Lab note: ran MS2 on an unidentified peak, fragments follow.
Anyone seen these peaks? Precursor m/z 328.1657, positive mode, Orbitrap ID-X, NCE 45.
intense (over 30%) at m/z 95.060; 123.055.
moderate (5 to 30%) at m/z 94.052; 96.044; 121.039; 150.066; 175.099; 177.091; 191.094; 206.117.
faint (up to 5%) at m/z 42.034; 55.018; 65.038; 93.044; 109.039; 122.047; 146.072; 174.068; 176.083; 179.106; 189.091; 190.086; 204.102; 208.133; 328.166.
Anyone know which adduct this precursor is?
[M+H]+
State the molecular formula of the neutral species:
C18H21N3O3
Unsaturation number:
10
Compound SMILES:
COc1cc2c(cc1OC)CCN(C(=O)c1ccnnc1C)CC2
